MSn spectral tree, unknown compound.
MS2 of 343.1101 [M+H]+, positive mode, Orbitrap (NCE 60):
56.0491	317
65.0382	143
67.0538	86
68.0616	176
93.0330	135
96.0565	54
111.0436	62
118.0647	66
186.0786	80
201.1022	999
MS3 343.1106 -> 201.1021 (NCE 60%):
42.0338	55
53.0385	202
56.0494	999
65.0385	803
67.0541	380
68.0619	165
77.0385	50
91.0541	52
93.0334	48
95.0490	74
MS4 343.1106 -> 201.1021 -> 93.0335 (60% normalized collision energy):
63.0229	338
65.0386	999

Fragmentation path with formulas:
C18H19N2O3S+ -(C6H6O2S)-> C12H13N2O+
1. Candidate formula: C18H18N2O3S
2. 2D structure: c1ccccc1S(=O)(=O)Cc1c(C)n(C)n(-c2ccccc2)c1=O
3. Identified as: 1,5-dimethyl-2-phenyl-4-[(phenylsulfonyl)methyl]-1,2-dihydro-3H-pyrazol-3-one
